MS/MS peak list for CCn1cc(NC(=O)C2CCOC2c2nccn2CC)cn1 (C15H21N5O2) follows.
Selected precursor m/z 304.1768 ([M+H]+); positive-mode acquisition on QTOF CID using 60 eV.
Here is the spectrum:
strong (>30%): 121.077 [C7H9N2+]
medium (5-30%): 81.045 [C4H5N2+] 82.054 [C4H6N2+] 97.029 [C5H5O2+] 106.053 [C6H6N2+] 107.061 [C6H7N2+] 108.069 [C6H8N2+] 109.077 [C6H9N2+] 119.062 [C7H7N2+] 125.072 [C6H9N2O+] 133.077 [C8H9N2+] 134.072 [C7H8N3+] 135.092 [C8H11N2+] 136.100 [C8H12N2+] 137.108 [C8H13N2+] 149.108 [C9H13N2+]
CCS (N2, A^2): 176.5
